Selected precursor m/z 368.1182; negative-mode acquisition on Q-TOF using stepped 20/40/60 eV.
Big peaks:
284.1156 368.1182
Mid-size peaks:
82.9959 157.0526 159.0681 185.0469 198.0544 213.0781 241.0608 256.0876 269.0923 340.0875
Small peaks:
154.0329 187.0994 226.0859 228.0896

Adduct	[M-H]-
Neutral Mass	369.1259
Formula	C18H19N5O2S
Name	N-{3-cyclobutyl-[1,2,4]triazolo[4,3-a]pyridin-6-yl}-2-[N-methyl-1-(thiophen-2-yl)formamido]acetamide
Smiles	CN(CC(=O)Nc1ccc2nnc(C3CCC3)n2c1)C(=O)c1cccs1
